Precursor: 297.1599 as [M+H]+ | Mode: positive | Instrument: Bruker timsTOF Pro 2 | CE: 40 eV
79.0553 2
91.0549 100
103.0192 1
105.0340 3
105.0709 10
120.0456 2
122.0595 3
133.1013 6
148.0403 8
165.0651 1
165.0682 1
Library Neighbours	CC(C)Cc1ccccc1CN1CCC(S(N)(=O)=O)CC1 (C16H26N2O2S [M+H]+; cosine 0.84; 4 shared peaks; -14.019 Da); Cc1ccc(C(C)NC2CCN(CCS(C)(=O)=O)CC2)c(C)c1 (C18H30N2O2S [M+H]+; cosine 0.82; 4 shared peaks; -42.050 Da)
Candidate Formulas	C18H20N2O2 (+0.5 ppm), C12H22F2N2O4 (-7.2 ppm), C11H25N2O5P (+8.5 ppm); 25 CHNOPSFCl formulas within 10 ppm
Formula	C18H20N2O2
Smiles	CC(C)C(NC(=O)c1ccc(C(N)=O)cc1)c1ccccc1
